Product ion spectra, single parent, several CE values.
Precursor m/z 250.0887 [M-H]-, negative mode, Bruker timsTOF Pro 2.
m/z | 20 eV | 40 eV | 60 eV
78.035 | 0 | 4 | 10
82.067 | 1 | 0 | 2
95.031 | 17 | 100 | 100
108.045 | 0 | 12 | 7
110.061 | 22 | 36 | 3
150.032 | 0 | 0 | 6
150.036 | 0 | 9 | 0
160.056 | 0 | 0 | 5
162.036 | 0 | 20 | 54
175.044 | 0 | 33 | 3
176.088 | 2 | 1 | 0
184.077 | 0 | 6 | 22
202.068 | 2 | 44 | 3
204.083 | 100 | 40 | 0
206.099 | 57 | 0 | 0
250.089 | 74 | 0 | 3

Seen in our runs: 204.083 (C12H11FNO-) tops the low-energy scan, 95.031 (C6H4F-) tops the high-energy scan.
FORMULA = C13H14FNO3
SMILES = O=C(O)C1CCCCN1C(=O)c1ccc(F)cc1
